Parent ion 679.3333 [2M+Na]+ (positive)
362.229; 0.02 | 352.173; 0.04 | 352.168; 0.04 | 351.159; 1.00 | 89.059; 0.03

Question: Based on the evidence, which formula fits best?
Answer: C15H22F2N4O2
Question: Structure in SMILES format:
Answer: O=C(COC(F)F)N1CCCC(c2nnc3n2CCCCC3)C1
Question: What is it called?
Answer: 2-(difluoromethoxy)-1-(3-{5H,6H,7H,8H,9H-[1,2,4]triazolo[4,3-a]azepin-3-yl}piperidin-1-yl)ethan-1-one
Question: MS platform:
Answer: Bruker timsTOF Pro 2
Question: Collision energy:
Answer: 20 eV
Question: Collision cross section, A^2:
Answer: 245.9
